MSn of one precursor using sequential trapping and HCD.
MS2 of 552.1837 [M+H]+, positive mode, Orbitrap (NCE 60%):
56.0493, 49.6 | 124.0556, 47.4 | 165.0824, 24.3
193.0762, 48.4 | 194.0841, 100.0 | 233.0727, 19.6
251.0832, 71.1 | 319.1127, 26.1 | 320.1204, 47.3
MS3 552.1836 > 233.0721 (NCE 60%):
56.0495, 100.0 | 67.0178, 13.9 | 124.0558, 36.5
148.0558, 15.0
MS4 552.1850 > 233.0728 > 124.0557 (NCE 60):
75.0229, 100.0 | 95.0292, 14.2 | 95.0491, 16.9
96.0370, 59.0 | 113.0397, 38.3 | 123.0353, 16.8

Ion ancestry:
C31H24F2N5O3+ -(C19H14FN3O)-> C12H10FN2O2+
1. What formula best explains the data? C31H23F2N5O3
2. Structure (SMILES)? Cc1c(C(=O)Nc2ccc(Oc3ccnc4[nH]cc(-c5ccccc5)c34)c(F)c2)c(=O)n(-c2ccc(F)cc2)n1C
